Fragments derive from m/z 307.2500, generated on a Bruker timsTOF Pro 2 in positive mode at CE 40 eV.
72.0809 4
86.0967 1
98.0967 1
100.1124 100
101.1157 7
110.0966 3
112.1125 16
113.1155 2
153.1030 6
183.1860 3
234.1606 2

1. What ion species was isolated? [M+H]+
2. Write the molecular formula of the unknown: C17H30N4O
3. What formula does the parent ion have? C17H31N4O+
4. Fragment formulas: 153.1030 C8H13N2O+; 112.1125 C7H14N+; 100.1124 C6H14N+
5. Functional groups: tertiary amine; piperidine
6. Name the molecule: {2-[2-(5-cyclobutyl-1,3,4-oxadiazol-2-yl)piperidin-1-yl]ethyl}diethylamine
7. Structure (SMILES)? C1CCC(c2nnc(C3CCC3)o2)N(CCN(CC)CC)C1
